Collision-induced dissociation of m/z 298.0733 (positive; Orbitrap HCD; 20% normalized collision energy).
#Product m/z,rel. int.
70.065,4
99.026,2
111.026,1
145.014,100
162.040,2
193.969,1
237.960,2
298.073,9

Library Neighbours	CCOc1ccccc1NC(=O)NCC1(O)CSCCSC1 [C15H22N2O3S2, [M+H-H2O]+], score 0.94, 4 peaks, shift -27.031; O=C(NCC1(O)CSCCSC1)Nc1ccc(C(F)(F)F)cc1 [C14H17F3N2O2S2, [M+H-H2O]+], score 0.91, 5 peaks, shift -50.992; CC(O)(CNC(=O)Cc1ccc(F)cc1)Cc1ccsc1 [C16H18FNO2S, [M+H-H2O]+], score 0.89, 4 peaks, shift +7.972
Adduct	[M+H-H2O]+
Formula	C14H18FNO2S2
Smiles	O=C(Cc1ccc(F)cc1)NCC1(O)CSCCSC1
